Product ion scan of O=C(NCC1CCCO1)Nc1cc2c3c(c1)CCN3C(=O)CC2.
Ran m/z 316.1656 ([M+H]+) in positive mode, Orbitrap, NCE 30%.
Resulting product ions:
#peak_mz	I
67.054	0.04
84.080	0.03
85.064	0.35
86.096	0.03
102.091	1.00
189.101	0.03
215.081	0.05
316.165	0.03
